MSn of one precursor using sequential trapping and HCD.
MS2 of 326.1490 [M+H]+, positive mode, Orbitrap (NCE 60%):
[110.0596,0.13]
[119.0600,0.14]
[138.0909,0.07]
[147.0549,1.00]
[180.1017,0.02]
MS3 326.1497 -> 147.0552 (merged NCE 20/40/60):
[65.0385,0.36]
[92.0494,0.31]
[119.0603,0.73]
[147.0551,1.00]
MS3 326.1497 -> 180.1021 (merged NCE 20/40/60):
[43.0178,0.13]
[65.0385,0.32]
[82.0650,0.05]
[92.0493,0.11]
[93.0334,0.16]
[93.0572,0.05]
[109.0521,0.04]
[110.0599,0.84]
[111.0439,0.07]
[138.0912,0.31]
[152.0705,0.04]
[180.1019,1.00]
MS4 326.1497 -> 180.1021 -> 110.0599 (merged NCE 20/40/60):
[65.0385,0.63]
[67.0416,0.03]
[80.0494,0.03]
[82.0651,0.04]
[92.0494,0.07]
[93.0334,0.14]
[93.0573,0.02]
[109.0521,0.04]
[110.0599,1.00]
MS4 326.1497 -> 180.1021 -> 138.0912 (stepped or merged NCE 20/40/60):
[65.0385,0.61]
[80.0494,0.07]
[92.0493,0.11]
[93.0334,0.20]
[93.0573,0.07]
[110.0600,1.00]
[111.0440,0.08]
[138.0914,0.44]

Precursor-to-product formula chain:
C18H20N3O3+ -(C10H13NO2)-> C8H7N2O+
C18H20N3O3+ -(C8H6N2O)-> C10H14NO2+ -(C4H6O)-> C6H8NO+
C18H20N3O3+ -(C8H6N2O)-> C10H14NO2+ -(C2H2O)-> C8H12NO+
FORMULA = C18H19N3O3
SMILES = CCOc1ccc(NC(=O)CC2Nc3ccccc3NC2=O)cc1
